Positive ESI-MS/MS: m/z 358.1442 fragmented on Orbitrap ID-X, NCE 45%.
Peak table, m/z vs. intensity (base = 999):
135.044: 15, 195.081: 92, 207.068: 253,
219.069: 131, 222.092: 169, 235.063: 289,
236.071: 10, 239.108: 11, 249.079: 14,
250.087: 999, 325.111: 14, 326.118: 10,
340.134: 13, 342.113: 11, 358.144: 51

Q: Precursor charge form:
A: [M+H]+
Q: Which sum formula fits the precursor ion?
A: C23H20NO3+
Q: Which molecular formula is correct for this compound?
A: C23H19NO3
Q: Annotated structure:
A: COc1ccc(C(=C2C(=O)Nc3ccccc32)c2ccc(OC)cc2)cc1
